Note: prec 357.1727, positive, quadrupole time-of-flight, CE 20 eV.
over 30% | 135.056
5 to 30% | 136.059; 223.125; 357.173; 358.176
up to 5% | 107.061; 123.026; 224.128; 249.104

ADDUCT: [M+H]+
FORMULA: C19H21FN4O2
SMILES: N1(C(=O)c2ccc(F)cc2)CCCN(C(=O)c2c[nH]nc2C2CC2)CC1
NAME: 1-(3-cyclopropyl-1H-pyrazole-4-carbonyl)-4-(4-fluorobenzoyl)-1,4-diazepane
